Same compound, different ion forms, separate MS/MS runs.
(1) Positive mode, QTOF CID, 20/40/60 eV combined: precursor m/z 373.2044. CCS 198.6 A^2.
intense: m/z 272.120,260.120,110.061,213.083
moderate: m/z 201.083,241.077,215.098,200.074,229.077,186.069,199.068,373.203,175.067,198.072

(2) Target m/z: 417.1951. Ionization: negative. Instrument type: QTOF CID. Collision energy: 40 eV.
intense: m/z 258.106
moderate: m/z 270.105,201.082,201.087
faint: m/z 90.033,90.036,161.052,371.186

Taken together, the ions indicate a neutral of 372.1971 from 373.2044 as [M+H]+; 372.1969 from 417.1951 as [M+HCOO]-.
{"formula": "C20H25FN4O2", "fragments": "from the [M+H]+ precursor, 272.120 C15H15FN3O+; 260.120 C14H15FN3O+; 241.077 C14H10FN2O+; 213.083 C13H10FN2+; 201.083 C12H10FN2+", "smiles": "C(NC(=O)C(C)(C)C)C1CC(=O)N(C)C1c1cnn(-c2ccc(F)cc2)c1"}
